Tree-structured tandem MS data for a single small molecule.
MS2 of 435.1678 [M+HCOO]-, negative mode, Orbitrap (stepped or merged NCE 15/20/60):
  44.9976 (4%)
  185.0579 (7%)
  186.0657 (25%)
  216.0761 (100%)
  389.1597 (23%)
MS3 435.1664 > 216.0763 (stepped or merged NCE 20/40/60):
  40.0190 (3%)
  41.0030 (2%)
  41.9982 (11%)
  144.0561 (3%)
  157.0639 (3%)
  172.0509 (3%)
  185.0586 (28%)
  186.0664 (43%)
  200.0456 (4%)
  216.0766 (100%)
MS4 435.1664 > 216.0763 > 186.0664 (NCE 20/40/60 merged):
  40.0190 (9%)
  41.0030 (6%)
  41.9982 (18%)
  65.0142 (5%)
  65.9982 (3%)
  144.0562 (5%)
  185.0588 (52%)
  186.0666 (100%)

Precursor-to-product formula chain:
C23H23N4O5- -(C12H13NO3)-> C11H10N3O2- -(CH2O)-> C10H8N3O-
1. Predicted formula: C22H22N4O3
2. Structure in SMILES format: COCc1cc(=O)n(CC(=O)Nc2ccc3c(c2)CCC3)c(-c2ccncc2)n1
